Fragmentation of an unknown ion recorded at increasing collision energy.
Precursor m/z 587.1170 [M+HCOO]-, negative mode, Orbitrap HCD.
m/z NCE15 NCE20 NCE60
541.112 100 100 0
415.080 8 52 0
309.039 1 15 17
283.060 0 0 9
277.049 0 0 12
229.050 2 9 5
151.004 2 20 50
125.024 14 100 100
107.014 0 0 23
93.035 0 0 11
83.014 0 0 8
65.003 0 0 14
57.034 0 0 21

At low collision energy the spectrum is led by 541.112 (C30H21O10-); at high energy, 125.024 (C6H5O3-) takes over.
{"fragments": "541.112 C30H21O10-; 415.080 C24H15O7-; 309.039 C17H9O6-; 277.049 C17H9O4-; 151.004 C7H3O4-; 125.024 C6H5O3-; 107.014 C6H3O2-; 93.035 C6H5O-", "formula": "C30H22O10", "np_class": "Shikimates and Phenylpropanoids; Flavonoids; Flavanones", "name": "Chamaejasmine", "smiles": "O=C1c2c(O)cc(O)cc2OC(c2ccc(O)cc2)C1C1C(=O)c2c(O)cc(O)cc2OC1c1ccc(O)cc1", "reported_from": "Stellera chamaejasme, Wikstroemia sikokiana, Diphysa robinioides and others"}
